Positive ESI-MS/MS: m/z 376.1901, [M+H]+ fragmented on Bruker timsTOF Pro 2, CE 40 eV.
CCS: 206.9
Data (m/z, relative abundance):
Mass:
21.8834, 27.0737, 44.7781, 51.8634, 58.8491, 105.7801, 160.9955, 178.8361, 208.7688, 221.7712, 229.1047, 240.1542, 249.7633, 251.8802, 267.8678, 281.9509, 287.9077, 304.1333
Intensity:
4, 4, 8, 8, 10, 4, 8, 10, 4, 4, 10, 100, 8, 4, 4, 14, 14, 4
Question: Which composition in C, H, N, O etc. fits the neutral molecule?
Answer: C16H29N3O5S
Question: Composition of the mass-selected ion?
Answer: C16H30N3O5S+
Question: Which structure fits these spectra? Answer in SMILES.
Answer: CCCN(CCC)S(=O)(=O)N1CCN(C(=O)C2(C(=O)O)CCC2)CC1
Question: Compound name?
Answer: 1-[4-(dipropylsulfamoyl)piperazine-1-carbonyl]cyclobutane-1-carboxylic acid
